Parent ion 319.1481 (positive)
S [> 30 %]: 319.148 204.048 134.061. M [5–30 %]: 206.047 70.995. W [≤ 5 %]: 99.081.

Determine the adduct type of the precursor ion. [M+H]+. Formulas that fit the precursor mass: C10H22N8S2 (-0.2 ppm), C17H22N2O2S (+2.0 ppm), C16H24ClFO3 (+3.2 ppm), C15H21F3N2S (+9.6 ppm); 45 CHNOPSFCl formulas within 10 ppm. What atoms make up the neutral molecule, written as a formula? C17H22N2O2S. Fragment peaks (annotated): 204.048 C11H10NOS+, 99.081 C6H11O+. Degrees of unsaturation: 8. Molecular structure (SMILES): COc1cccc(-c2nc(CNC(C)C3CCCO3)cs2)c1. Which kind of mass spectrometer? Bruker timsTOF Pro 2. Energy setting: stepped 20/40/60 eV. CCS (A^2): 178.4.
